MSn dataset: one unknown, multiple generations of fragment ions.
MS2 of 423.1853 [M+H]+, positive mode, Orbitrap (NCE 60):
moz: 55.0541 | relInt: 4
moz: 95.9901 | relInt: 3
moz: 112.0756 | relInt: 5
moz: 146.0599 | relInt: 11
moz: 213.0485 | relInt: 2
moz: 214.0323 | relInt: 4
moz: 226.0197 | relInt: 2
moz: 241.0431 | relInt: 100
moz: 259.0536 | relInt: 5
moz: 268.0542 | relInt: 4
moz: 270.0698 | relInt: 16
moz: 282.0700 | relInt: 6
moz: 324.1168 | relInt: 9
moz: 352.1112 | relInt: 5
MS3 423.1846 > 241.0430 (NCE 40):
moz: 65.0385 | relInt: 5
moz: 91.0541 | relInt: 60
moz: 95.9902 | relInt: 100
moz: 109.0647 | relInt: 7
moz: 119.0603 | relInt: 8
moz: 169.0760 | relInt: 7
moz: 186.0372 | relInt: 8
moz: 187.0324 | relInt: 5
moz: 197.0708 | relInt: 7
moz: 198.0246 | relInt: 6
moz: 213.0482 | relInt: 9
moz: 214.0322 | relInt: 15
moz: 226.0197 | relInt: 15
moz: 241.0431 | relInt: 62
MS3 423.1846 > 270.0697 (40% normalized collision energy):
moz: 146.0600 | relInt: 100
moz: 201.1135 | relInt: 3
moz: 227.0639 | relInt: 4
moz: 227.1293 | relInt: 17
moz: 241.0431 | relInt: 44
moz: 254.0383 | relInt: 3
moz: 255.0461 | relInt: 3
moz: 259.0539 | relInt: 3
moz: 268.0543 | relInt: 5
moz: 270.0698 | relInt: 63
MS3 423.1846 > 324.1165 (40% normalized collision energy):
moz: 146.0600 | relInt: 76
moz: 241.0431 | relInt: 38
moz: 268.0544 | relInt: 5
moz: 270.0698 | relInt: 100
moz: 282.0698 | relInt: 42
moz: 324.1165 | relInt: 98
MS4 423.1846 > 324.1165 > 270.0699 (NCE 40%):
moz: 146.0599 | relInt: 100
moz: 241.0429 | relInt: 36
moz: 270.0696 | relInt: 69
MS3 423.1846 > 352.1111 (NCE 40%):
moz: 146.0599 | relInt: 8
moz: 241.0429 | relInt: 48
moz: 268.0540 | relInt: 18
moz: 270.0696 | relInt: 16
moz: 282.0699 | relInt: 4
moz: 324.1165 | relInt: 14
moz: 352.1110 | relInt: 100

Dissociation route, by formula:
C23H27N4O2S+ -(C10H18N2O)-> C13H9N2OS+
C23H27N4O2S+ -(C9H15NO)-> C14H12N3OS+
C23H27N4O2S+ -(C5H9NO)-> C18H18N3OS+ -(C4H6)-> C14H12N3OS+
C23H27N4O2S+ -(C4H9N)-> C19H18N3O2S+
1. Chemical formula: C23H26N4O2S
2. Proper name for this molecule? N-(CYCLOPROPYLMETHYL)-1-[3-(4-METHYLPHENYL)-4-OXO-3H,4H-THIENO[3,2-D]PYRIMIDIN-2-YL]PIPERIDINE-4-CARBOXAMIDE
3. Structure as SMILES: Cc1ccc(-n2c(N3CCC(C(=O)NCC4CC4)CC3)nc3ccsc3c2=O)cc1
